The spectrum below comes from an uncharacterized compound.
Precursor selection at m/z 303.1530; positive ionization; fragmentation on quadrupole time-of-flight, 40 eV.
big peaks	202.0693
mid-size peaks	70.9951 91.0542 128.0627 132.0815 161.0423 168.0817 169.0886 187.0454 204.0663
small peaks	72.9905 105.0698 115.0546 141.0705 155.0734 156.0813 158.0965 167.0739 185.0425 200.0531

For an [M+H]+ ion, the uncharged species has mass 303.1530 - 1.0073 = 302.1457 Da.
Candidate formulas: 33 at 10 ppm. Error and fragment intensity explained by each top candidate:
C17H22N2OS +1.5 ppm, 97%
C7H20F2N8OS +2.8 ppm, 84%
C10H19FN8S +6.6 ppm, 97%
C8H21F2N6O2P +8.5 ppm, 71%
On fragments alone C17H22N2OS and C10H19FN8S are a draw. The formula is C17H22N2OS (+1.5 ppm, RDBE 8).
Can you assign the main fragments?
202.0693 C12H12NS+, loss of C5H11NO
187.0454 C11H9NS+, loss of C6H14NO
105.0698 C8H9+, loss of C9H14N2OS
91.0542 C7H7+, loss of C10H16N2OS; benzyl/tropylium
Fragmentation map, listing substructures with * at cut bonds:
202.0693 *Cc1csc(CCc2ccccc2)n1
187.0454 *c1csc(CCc2ccccc2)n1
105.0698 *CCc1ccccc1
91.0542 *Cc1ccccc1
The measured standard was N-{[2-(2-phenylethyl)-1,3-thiazol-4-yl]methyl}oxan-4-amine (C17H22N2OS), SMILES c1ccc(CCc2nc(CNC3CCOCC3)cs2)cc1.
